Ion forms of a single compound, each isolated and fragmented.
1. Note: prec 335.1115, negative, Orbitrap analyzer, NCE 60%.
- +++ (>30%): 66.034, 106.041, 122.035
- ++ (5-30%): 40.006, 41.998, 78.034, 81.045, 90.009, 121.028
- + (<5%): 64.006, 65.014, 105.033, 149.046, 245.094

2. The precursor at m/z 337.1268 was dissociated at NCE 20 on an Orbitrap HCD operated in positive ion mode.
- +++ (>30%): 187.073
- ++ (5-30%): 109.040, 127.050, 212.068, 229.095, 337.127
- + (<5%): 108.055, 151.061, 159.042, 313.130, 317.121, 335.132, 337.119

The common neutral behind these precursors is 336.1188 from 335.1115 as [M-H]-; 336.1195 from 337.1268 as [M+H]+.
Q: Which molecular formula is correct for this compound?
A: C16H15F3N4O
Q: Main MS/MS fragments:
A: from the [M+H]+ precursor, 229.095 C11H12F3N2+; 187.073 C10H10F3+; 151.061 C6H7N4O+; 109.040 C5H5N2O+
Q: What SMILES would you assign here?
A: Cc1cc(-c2nc(C(C)(C)c3cccc(C(F)(F)F)c3)no2)n[nH]1
